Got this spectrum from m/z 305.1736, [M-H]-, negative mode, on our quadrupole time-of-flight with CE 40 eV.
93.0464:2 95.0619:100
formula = C14H22N6O2
smiles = n1nnn(CC2CC2)c1CNC(=O)N1CCOCC1C1CC1
